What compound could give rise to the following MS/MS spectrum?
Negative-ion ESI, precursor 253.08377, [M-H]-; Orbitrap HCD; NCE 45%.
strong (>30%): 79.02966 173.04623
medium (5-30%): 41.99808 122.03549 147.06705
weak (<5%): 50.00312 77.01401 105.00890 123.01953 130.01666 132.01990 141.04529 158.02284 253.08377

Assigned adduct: [M-H]-. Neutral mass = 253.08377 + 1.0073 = 254.0910 Da.
Considering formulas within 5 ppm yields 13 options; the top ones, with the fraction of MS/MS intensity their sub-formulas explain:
C12H18N2S2 -0.4 ppm, 79%
C12H10N6O -2.2 ppm, 98%
C7H10F4N6 +2.9 ppm, 58%
C11H14N2O5 +3.0 ppm, 65%
C9H16F2N2O2S +3.9 ppm, 59%
For C12H10N6O, m/z 147.06705 corresponds to C7H7N4-; C12H18N2S2 offers no such fragment.
Fragment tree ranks C12H10N6O first (-2.2 ppm, RDBE 11).
Fragment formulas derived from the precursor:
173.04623 C8H5N4O-, loss of C4H4N2
147.06705 C7H7N4-, loss of C5H2N2O
122.03549 C5H4N3O-, loss of C7H5N3
79.02966 C4H3N2-, loss of C8H6N4O
77.01401 C4HN2-, loss of C8H8N4O
41.99808 CNO-, loss of C11H9N5; cyanate
Possible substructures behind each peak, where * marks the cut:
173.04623 *C(=O)Nc1ccc2nc(C)nn2c1
147.06705 *Nc1ccc2nc(C)nn2c1
122.03549 *NC(=O)c1cncnc1
79.02966 *c1cncnc1
These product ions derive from Cc1nc2ccc(NC(=O)c3cncnc3)cn2n1, molecular formula C12H10N6O.
